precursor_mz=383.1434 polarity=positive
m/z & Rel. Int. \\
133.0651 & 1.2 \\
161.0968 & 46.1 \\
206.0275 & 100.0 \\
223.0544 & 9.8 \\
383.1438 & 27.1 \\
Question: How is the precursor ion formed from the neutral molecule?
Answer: [M+H]+
Question: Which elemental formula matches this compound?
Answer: C21H22N2O3S
Question: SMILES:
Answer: COc1ccccc1C1(CNC(=O)c2ccc3c(c2)NC(=O)CCS3)CC1
Question: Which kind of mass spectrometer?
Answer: Bruker timsTOF Pro 2
Question: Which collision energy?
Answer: 20 eV
Question: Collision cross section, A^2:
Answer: 194.2
